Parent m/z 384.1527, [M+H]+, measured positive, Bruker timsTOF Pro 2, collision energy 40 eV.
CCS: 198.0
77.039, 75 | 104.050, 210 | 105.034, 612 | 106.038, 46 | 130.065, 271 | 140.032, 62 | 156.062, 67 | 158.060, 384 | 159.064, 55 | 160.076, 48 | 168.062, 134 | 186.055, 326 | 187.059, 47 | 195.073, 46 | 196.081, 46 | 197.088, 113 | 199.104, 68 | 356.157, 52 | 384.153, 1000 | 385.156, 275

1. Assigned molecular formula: C21H19F2N3O2
2. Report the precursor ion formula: C21H20F2N3O2+
3. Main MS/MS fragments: 186.055 C11H8NO2+, 168.062 C9H8F2N+, 158.060 C10H8NO+, 130.065 C9H8N+, 104.050 C7H6N+
4. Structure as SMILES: Cc1nc(-c2ccccc2)oc1C(=O)N1CCN(c2cc(F)ccc2F)CC1
